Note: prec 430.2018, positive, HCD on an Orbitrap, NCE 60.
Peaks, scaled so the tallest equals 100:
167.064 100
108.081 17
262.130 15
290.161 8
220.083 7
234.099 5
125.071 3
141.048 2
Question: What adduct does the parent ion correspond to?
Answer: [M+H]+
Question: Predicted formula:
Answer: C20H27N7O2S
Question: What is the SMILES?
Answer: Cc1cc(C)nc(SCCn2c(N3CCC(C)CC3)nc3c2c(=O)[nH]c(=O)n3C)n1
